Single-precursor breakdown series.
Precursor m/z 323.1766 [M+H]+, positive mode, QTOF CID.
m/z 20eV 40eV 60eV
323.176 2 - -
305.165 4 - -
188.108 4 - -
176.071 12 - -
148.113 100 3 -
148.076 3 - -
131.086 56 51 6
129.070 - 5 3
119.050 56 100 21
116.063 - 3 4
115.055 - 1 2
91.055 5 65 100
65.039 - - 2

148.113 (C10H14N+) is most intense at low collision energy but is overtaken by 91.055 (C7H7+) at high collision energy.
{"fragments": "176.071 C10H10NO2+; 148.113 C10H14N+; 131.086 C10H11+; 119.050 C8H7O+; 91.055 C7H7+", "formula": "C20H22N2O2", "smiles": "Cc1ccccc1C(=O)NCC(=O)N1CC(Cc2ccccc2)C1", "name": "N-[2-(3-benzylazetidin-1-yl)-2-oxoethyl]-2-methylbenzamide"}
